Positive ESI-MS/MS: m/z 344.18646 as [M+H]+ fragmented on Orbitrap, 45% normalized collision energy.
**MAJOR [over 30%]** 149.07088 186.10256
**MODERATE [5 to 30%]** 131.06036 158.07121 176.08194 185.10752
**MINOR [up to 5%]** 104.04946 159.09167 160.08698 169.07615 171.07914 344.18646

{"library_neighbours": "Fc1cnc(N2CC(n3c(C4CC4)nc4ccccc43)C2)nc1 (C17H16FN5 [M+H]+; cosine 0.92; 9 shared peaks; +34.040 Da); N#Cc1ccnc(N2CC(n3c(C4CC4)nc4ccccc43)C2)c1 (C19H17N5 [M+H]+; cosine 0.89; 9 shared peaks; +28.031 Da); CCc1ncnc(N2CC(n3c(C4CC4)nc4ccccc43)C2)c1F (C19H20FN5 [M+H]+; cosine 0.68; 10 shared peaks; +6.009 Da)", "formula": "C21H21N5", "smiles": "Cc1cc(C)c(C#N)c(N2CC(n3c(C4CC4)nc4ccccc43)C2)n1", "name": "2-[3-(2-cyclopropyl-1H-1,3-benzodiazol-1-yl)azetidin-1-yl]-4,6-dimethylpyridine-3-carbonitrile"}
